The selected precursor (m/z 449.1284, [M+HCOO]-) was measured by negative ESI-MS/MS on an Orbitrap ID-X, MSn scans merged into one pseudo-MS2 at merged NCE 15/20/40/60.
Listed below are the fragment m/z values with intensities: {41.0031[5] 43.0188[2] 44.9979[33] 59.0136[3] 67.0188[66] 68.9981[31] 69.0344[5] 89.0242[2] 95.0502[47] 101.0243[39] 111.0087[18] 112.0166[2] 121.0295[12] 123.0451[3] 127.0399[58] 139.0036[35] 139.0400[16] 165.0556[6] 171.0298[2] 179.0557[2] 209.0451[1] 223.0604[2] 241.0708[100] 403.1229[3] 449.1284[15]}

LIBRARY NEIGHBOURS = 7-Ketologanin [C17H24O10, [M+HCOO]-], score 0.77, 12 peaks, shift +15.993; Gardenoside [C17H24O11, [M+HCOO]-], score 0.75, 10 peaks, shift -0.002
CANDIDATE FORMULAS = C12H24ClF2N6O3P (-0.5 ppm), C17H24O11 (-4.1 ppm), C15H25N4O5PS (+4.6 ppm), C18H22F2O8 (+4.8 ppm), C20H19F3N4S (+4.8 ppm); 85 CHNOPSFCl formulas within 5 ppm
FORMULA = C17H24O11
FRAGMENTS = 241.0708 C11H13O6-; 139.0036 C6H3O4-; 127.0399 C6H7O3-; 101.0243 C4H5O3-; 95.0502 C6H7O-; 68.9981 C3HO2-; 67.0188 C4H3O-; 44.9979 CHO2-
RDBE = 6
CLASS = Terpene glycosides
NP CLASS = Terpenoids; Monoterpenoids
SMILES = COC(=O)C1=COC(OC2OC(CO)C(O)C(O)C2O)C2C(C)CC(=O)C12O
NAME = Hastatoside
REPORTED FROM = Verbena officinalis, Penstemon secundiflorus and 4 more
